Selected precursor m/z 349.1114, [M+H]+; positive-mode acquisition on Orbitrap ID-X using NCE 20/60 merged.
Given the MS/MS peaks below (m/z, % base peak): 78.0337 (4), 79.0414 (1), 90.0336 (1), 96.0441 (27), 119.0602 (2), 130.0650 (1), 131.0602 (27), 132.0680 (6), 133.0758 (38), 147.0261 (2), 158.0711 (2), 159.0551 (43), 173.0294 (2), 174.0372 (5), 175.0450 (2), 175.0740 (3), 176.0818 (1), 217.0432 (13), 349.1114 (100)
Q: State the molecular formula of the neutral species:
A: C19H16N4OS
Q: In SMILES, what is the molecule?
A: Cc1nc2ccccn2c1C(=O)NCc1cncc(-c2cccs2)c1
